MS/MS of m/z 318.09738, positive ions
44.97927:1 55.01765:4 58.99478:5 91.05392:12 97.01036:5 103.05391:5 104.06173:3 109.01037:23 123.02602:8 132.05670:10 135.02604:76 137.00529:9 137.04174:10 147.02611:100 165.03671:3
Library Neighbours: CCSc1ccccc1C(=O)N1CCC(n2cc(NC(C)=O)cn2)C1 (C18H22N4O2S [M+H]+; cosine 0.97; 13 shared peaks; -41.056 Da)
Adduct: [M+H]+
Neutral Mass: 317.0908
Formula: C17H19NOS2
Precursor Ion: C17H20NOS2+
Fragments: 147.02611 C9H7S+, 137.04174 C8H9S+, 137.00529 C7H5OS+, 135.02604 C8H7S+, 109.01037 C6H5S+
Smiles: CCSc1ccccc1C(=O)NCC1(c2ccsc2)CC1
Name: 2-(ethylsulfanyl)-N-{[1-(thiophen-3-yl)cyclopropyl]methyl}benzamide
Instrument: Orbitrap ID-X
Collision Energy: NCE 60
